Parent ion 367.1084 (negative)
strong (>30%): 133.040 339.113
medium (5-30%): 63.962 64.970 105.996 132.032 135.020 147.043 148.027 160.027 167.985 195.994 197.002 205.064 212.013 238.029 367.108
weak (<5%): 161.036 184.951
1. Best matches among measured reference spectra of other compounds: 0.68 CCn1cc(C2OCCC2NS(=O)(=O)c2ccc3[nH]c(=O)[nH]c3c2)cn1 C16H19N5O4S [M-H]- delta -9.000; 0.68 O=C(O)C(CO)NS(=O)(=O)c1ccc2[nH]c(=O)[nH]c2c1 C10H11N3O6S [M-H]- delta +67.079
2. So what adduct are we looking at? [M-H]-
3. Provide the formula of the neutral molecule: C15H20N4O5S
4. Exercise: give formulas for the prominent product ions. 339.113 C14H19N4O4S-; 212.013 C7H6N3O3S-; 133.040 C7H5N2O-
5. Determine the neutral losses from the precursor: CO (carbon monoxide) to 339.113
6. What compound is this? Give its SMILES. CC(NS(=O)(=O)c1ccc2[nH]c(=O)c(=O)[nH]c2c1)C(=O)NC(C)(C)C
7. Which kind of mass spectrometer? Orbitrap ID-X
8. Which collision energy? 45% (normalized)
